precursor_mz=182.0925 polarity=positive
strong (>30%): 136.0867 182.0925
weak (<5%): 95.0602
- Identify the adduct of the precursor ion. [M+H]+
- Candidate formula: C8H11N3O2
- Ring/double-bond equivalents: 5
- 2D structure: C1CC1c1nc(CC(=O)O)n(C)n1
- Which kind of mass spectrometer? Orbitrap ID-X
- Collision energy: 20% (normalized)
